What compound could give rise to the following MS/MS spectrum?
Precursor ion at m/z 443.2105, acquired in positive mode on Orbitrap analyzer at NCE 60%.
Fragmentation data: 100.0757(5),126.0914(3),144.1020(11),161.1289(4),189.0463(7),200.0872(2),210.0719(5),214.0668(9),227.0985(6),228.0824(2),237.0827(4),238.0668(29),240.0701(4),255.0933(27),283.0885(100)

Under [M+H]+, neutral M equals 443.2105 - 1.0073 = 442.2032 Da.
My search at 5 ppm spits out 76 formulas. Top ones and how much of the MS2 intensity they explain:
C23H30N4O3S -1.4 ppm, 54%
C14H30N6O10 +2.0 ppm, 73%
C25H31ClN2O3 +2.0 ppm, 58%
C24H31N2O4P +2.4 ppm, 73%
C23H27FN4O4 +3.6 ppm, 100%
The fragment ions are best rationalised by C23H27FN4O4 (delta +3.6 ppm, RDBE 12).
Which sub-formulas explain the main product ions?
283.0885 C16H12FN2O2+, loss of C7H16N2O2
255.0933 C15H12FN2O+, loss of C8H16N2O3
238.0668 C15H9FNO+, loss of C8H19N3O3
237.0827 C15H10FN2+, loss of C8H18N2O4
227.0985 C14H12FN2+, loss of C9H16N2O4
210.0719 C14H9FN+, loss of C9H19N3O4
161.1289 C7H17N2O2+, loss of C16H11FN2O2
144.1020 C7H14NO2+, loss of C16H14FN3O2
100.0757 C5H10NO+, loss of C18H18FN3O3; methylene-morpholinium
Conclusion: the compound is c1(C)[nH]c(C=C2C(=O)Nc3ccc(F)cc32)c(C)c1C(=O)NCC(O)CN1CCOCC1, formula C23H27FN4O4.
